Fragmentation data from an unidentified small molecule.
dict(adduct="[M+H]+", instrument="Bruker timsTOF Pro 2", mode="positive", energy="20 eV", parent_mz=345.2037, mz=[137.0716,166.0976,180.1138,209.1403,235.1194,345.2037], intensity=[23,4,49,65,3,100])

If [M+H]+ is correct, the neutral compound is 345.2037 - 1.0073 = 344.1964 Da.
Neutral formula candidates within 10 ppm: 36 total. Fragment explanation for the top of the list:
C17H24N6O2 +1.0 ppm, 100%
C12H25ClN10 +3.5 ppm, 100%
C16H28N2O6 +4.9 ppm, 100%
C15H23F3N6 +8.1 ppm, 100%
Coverage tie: C17H24N6O2 and C12H25ClN10. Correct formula C17H24N6O2, mass error +1.0 ppm, RDBE 9.
Explained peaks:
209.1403 C10H17N4O+, loss of C7H8N2O
180.1138 C9H14N3O+, loss of C8H11N3O
166.0976 C8H12N3O+, loss of C9H13N3O
137.0716 C7H9N2O+, loss of C10H16N4O
Assign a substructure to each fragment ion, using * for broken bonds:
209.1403 *N1CCOC(c2ccnc(N(C)C)n2)C1
137.0716 *C(=O)c1cn[nH]c1CCC
Confirmed: CCCc1[nH]ncc1C(=O)N1CCOC(c2ccnc(N(C)C)n2)C1 (C17H24N6O2).
Stereochemistry: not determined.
